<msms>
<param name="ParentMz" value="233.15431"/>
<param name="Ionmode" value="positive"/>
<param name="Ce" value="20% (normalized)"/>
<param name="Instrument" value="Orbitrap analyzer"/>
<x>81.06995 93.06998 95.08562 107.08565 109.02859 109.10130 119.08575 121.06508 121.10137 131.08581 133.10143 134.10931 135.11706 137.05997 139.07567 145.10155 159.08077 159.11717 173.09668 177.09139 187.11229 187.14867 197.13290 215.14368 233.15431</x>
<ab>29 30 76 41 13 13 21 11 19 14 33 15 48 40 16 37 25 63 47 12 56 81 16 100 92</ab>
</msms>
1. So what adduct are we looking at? [M+H-H2O]+
2. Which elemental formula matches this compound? C15H22O3
3. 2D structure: C=CC(C)(O)CCC=C(C)C1CC=C(C)C(=O)O1
